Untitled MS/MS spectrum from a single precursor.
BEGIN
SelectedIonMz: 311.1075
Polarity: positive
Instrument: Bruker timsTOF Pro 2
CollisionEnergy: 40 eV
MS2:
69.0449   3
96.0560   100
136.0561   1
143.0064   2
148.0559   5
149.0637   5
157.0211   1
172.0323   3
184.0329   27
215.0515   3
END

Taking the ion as [M+H]+, the neutral mass is 311.1075 - 1.0073 = 310.1002 Da.
Formula: C14H16ClFN4O, +1.8 ppm, RDBE 8 (one of 54 candidates at 10 ppm).
Fragments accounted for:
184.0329 C9H8ClFN+, loss of C5H9N3O
149.0637 C9H8FN+, loss of C5H9ClN3O
148.0559 C9H7FN+, loss of C5H10ClN3O
96.0560 C4H6N3+, loss of C10H11ClFNO
Match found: C14H16ClFN4O / Cn1ncc(CN2CCOC(c3ccc(F)cc3Cl)C2)n1
Any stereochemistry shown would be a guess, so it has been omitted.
